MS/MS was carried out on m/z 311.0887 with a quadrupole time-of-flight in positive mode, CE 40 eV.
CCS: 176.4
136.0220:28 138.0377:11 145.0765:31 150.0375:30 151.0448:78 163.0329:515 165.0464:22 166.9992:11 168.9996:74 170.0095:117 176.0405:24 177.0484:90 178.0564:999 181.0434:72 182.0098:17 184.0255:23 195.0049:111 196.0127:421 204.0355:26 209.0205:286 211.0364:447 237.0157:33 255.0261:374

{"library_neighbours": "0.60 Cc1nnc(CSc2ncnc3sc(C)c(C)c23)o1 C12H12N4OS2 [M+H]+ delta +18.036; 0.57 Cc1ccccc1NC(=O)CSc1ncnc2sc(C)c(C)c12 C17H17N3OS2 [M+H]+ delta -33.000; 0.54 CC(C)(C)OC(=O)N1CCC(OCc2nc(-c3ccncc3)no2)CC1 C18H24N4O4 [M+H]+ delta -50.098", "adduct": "[M+H]+", "neutral_mass": "310.0810", "formula": "C14H18N2O2S2", "precursor_ion": "C14H19N2O2S2+", "smiles": "Cc1sc2ncnc(SCC(=O)OC(C)(C)C)c2c1C"}
